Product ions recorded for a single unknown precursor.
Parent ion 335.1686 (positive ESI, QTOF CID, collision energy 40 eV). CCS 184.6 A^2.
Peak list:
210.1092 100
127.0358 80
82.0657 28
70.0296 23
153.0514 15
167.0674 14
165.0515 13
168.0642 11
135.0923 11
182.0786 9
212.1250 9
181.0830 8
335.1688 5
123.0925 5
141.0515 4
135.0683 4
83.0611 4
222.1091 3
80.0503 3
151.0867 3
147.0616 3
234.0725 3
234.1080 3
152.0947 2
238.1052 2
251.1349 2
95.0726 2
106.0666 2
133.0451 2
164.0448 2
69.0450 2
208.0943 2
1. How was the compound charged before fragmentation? [M+H]+
2. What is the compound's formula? C17H20F2N4O
3. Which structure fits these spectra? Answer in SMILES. CCn1nncc1C(=O)N1CCC(Cc2ccc(F)c(F)c2)CC1
